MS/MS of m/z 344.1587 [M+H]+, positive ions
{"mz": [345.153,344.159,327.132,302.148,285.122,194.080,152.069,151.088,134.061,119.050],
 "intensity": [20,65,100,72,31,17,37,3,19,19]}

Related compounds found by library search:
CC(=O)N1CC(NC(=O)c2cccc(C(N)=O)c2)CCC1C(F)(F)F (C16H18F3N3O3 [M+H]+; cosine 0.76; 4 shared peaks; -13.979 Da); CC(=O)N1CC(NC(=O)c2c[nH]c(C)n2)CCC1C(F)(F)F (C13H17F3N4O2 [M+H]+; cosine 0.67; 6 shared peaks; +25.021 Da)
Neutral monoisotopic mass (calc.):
343.1508
Possible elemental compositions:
C16H20F3N3O2 (+1.9 ppm), C14H31ClNO2PS (+3.7 ppm), C16H26ClN3OS (+8.5 ppm); 52 CHNOPSFCl formulas within 10 ppm
Formula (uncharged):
C16H20F3N3O2
Assign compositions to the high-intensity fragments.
327.132 C16H18F3N2O2+, 302.148 C14H19F3N3O+, 152.069 C6H9F3N+
What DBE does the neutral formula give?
7
Canonical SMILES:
CC(=O)N1CC(NCc2cccc(C(N)=O)c2)CCC1C(F)(F)F
Which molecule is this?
3-({[1-acetyl-6-(trifluoromethyl)piperidin-3-yl]amino}methyl)benzamide
Instrument:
Bruker timsTOF Pro 2
Which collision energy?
20 eV
Collision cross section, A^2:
170.1
